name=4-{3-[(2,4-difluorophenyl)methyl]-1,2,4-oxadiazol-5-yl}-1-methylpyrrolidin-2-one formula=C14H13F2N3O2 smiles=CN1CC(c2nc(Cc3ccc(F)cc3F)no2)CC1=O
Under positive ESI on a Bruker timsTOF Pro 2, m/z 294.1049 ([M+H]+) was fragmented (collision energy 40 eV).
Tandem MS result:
**s (>30%)** 127.036 [C7H5F2+]
**m (5-30%)** 98.061 [C5H8NO+] / 169.058 [C8H7F2N2+]
**w (<5%)** 70.065 [C4H8N+] / 125.016 / 142.047 / 101.020 / 153.047
CCS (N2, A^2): 168.2
